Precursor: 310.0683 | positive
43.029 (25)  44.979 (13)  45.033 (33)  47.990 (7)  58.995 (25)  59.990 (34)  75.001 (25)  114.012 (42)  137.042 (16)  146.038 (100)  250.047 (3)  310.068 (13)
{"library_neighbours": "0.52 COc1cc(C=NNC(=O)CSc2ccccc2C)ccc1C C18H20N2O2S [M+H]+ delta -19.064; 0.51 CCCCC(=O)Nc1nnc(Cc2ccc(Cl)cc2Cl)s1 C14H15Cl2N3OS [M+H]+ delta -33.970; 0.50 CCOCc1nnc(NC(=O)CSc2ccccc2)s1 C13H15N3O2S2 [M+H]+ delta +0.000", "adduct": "[M+H]+", "candidate_formulas": "C8H18F2NO5PS (-0.4 ppm), C15H10F3NO3 (-0.8 ppm), C13H15N3O2S2 (+1.5 ppm), C10H11ClF3N5O (+1.9 ppm); 36 CHNOPSFCl formulas within 5 ppm", "formula": "C13H15N3O2S2", "smiles": "COCc1nnc(NC(=O)CSc2ccc(C)cc2)s1", "instrument": "Orbitrap ID-X, MSn scans merged into one pseudo-MS2", "collision_energy": "stepped or merged NCE 20/30/40/60"}
